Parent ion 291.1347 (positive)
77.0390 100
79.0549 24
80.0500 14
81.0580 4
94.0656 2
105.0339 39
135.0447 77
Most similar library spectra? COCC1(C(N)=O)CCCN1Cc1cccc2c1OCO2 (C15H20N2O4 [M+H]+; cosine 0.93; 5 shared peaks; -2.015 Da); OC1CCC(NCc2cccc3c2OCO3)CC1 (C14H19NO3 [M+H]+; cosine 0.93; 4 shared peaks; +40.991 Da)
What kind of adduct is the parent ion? [M+H]+
Empirical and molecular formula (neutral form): C15H18N2O4
Which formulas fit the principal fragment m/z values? 135.0447 C8H7O2+, 105.0339 C7H5O+, 81.0580 C5H7N+, 80.0500 C5H6N+, 79.0549 C6H7+, 77.0390 C6H5+
Which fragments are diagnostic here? 77.0390 = phenyl
double_bond_equivalents: 8
Identify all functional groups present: alcohol, urea, benzene ring
What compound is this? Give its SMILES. O=C(NCc1cccc2c1OCO2)N1CC(O)(C2CC2)C1
Which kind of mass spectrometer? Bruker timsTOF Pro 2
Energy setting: 60 eV
CCS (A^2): 167.9
